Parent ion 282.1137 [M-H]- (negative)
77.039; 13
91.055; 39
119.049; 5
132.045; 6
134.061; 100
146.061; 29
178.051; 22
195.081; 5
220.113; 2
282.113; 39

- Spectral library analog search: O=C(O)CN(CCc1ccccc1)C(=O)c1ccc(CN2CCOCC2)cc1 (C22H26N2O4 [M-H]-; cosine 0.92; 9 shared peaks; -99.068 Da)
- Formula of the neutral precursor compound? C17H17NO3
- Precursor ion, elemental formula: C17H16NO3-
- how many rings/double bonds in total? 10
- Which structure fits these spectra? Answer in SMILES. C(C(=O)O)N(CCc1ccccc1)C(=O)c1ccccc1
- Instrument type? Bruker timsTOF Pro 2
- Energy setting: stepped 20/40/60 eV
- CCS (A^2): 259.3
